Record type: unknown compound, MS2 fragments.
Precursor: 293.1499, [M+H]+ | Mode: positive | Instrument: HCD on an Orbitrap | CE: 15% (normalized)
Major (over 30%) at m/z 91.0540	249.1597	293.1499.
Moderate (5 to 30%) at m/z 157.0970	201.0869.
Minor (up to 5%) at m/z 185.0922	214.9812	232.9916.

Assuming [M+H]+, subtracting the adduct gives 293.1499 - 1.0073 = 292.1426 Da for the neutral.
Even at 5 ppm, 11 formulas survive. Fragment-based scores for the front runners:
C15H20N2O4 +1.1 ppm, 97%
C8H20N8O2S -1.3 ppm, 91%
C13H22F2N2OS +1.8 ppm, 60%
C9H21N6O3P +4.6 ppm, 61%
In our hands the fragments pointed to C15H20N2O4: +1.1 ppm, RDBE 7.
The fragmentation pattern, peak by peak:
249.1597 C14H21N2O2+, loss of carbon dioxide (CO2)
201.0869 C8H13N2O4+, loss of toluene (C7H8)
185.0922 C8H13N2O3+, loss of C7H8O
157.0970 C7H13N2O2+, loss of C8H8O2
91.0540 C7H7+, loss of C8H14N2O4; benzyl/tropylium
Best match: O=C(O)CN1CCCN(C(=O)OCc2ccccc2)CC1 [C15H20N2O4]
